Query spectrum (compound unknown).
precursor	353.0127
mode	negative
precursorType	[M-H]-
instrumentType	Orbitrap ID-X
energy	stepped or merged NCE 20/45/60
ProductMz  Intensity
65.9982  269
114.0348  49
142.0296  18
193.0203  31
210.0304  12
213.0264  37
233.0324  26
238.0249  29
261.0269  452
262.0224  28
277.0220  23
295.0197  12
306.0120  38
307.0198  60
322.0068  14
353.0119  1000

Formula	C13H5F3N4O5
Name	SynuClean-D
Smiles	N#Cc1c(C(F)(F)F)c([N+](=O)[O-])c(-c2cccc([N+](=O)[O-])c2)[nH]c1=O
